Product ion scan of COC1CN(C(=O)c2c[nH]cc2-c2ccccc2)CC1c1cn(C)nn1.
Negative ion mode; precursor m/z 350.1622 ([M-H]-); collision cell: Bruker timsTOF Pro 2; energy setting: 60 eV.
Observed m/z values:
105.045 5 C6H5N2-
106.054 71 C6H6N2-
121.075 4 C7H9N2-
140.051 33 C10H6N-
142.066 100 C10H8N-
167.061 10 C11H7N2-
182.049 3
195.057 6 C12H7N2O-
197.070 14 C12H9N2O-
208.064 11
209.071 22 C13H9N2O-
237.104 13 C15H13N2O-
CCS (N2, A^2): 181.7
